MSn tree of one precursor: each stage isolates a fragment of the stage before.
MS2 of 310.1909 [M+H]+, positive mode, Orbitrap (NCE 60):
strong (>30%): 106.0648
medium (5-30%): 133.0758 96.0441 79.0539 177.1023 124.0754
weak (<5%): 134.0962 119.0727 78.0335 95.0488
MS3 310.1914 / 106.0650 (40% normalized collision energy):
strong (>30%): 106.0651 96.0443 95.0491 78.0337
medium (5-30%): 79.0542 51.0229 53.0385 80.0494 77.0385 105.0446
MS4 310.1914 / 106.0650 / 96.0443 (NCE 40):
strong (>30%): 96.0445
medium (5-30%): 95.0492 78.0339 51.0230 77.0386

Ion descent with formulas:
C19H24N3O+, minus C12H16N2O gives C7H8N+
FORMULA	C19H23N3O
SMILES	CCc1cccnc1C(=O)N1CCN(c2cccc(C)c2)CC1
